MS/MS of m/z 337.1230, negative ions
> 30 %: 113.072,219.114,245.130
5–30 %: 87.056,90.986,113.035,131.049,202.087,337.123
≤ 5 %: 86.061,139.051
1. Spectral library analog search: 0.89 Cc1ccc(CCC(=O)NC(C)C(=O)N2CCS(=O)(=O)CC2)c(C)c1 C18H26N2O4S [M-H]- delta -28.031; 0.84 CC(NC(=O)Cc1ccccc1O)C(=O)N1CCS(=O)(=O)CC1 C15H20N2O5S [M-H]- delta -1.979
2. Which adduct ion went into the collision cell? [M-H]-
3. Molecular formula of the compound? C16H22N2O4S
4. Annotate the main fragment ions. 245.130 C14H17N2O2-; 219.114 C12H15N2O2-; 113.072 C5H9N2O-
5. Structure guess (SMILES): Cc1ccc(CC(=O)NC(C)C(=O)N2CCS(=O)(=O)CC2)cc1
6. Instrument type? Bruker timsTOF Pro 2
7. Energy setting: 20/40/60 eV combined
8. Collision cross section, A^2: 176.5
